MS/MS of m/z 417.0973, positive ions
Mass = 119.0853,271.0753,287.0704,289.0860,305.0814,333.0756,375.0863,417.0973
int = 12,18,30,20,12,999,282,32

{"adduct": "[M+H]+", "formula": "C24H16O7", "class": "1-benzopyrans", "smiles": "CC(=O)Oc1ccc2c(c1)Oc1cc(OC(C)=O)ccc1C21OC(=O)c2ccccc21", "name": "Fluorescein diacetate", "instrument": "Orbitrap ID-X, MSn scans merged into one pseudo-MS2", "collision_energy": "merged NCE 20/30/40/60"}
